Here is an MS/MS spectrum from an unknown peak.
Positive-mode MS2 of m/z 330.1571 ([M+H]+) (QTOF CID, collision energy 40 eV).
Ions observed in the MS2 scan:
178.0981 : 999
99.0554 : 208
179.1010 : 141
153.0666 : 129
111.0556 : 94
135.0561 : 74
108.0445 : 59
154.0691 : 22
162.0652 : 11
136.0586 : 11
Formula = C16H19N5O3
Smiles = N(C(=O)CCn1nc(CC)c(CC)c(C#N)c1=O)c1cc(C)on1
